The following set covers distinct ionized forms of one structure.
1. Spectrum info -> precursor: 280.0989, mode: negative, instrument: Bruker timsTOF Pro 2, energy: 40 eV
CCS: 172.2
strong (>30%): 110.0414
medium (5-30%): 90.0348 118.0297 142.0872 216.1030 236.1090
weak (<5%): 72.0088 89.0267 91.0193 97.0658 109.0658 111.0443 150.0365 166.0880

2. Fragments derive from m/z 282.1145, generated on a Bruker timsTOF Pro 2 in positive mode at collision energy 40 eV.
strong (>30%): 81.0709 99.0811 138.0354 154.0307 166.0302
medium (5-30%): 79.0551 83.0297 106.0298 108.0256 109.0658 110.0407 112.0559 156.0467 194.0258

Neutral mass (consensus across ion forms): 281.1062 from 280.0989 as [M-H]-; 281.1072 from 282.1145 as [M+H]+
Q: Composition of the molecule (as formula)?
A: C14H16FNO4
Q: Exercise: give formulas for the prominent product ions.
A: from the [M-H]- precursor, 216.1030 C13H14NO2-; 142.0872 C7H12NO2-; 118.0297 C7H4NO-; 110.0414 C6H5FN-; 90.0348 C6H4N-
Q: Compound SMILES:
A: CC1CC(C)C(C(=O)Nc2cc(C(=O)O)ccc2F)O1
